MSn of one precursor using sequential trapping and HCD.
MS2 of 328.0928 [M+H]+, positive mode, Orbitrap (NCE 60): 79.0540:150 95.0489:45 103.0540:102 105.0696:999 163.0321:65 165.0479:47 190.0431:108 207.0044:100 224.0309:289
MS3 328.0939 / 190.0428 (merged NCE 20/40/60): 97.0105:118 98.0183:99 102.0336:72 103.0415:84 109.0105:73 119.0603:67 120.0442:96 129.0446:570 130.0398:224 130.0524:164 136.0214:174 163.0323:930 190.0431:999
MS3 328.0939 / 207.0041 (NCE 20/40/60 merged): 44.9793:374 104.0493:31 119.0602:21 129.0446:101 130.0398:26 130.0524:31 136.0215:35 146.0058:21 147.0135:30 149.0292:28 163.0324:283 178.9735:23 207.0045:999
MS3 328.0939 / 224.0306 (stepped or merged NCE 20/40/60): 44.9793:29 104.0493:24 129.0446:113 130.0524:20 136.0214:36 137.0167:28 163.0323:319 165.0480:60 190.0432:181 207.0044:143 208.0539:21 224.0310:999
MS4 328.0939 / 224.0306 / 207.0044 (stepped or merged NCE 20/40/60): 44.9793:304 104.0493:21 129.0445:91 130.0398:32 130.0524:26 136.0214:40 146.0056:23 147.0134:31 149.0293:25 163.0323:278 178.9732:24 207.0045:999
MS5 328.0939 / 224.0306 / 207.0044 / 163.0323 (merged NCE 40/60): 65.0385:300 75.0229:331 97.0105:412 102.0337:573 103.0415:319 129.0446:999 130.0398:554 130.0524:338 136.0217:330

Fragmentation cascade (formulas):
C17H18N3S2+, minus C8H10S gives C9H8N3S+
C17H18N3S2+, minus C8H11N gives C9H7N2S2+
C17H18N3S2+, minus C8H8 gives C9H10N3S2+, minus H3N gives C9H7N2S2+, minus CS gives C8H7N2S+
Q: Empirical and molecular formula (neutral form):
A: C17H17N3S2
Q: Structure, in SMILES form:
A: Nc1nc(SCCc2ccccc2)nc2sc3c(c12)CCC3
